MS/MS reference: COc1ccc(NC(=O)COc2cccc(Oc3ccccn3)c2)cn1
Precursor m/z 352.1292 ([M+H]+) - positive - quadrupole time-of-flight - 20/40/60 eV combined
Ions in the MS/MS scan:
faint [up to 5%]: m/z 96.045 [C5H6NO+] 108.045 [C6H6NO+] 122.048 [C6H6N2O+] 170.061 [C11H8NO+] 228.067 [C13H10NO3+]
moderate [5 to 30%]: m/z 77.039 [C6H5+] 78.035 [C5H4N+] 105.036 [C7H5O+] 109.041 [C5H5N2O+] 122.060 [C7H8NO+] 123.055 [C6H7N2O+] 124.063 [C6H8N2O+] 137.072 [C7H9N2O+] 150.043 [C7H6N2O2+] 151.051 [C7H7N2O2+] 165.067 [C8H9N2O2+] 172.076 [C11H10NO+] 188.071 [C11H10NO2+] 200.071 [C12H10NO2+]
intense [over 30%]: m/z 352.130 [C19H18N3O4+]
Collision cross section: 177.5
